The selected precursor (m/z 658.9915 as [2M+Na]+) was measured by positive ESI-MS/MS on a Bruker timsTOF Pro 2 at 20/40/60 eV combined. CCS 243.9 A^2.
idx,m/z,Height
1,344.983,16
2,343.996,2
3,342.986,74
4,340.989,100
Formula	C12H12Cl2N2O2S
